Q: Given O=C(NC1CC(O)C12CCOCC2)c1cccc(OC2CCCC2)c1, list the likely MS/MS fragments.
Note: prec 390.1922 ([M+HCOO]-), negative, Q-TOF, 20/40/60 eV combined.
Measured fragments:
s (30-100%)	344.1864 [C20H26NO4-]
m (5-30%)	326.1751 [C20H24NO3-] 296.1655 [C19H22NO2-] 230.1183 [C14H16NO2-] 204.1024 [C12H14NO2-]
w (0-5%)	300.1602 [C18H22NO3-] 270.1504 [C17H20NO2-] 215.0949 160.0409 [C9H6NO2-] 146.0250 [C8H4NO2-] 118.0291 [C7H4NO-]
Collision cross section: 195.8
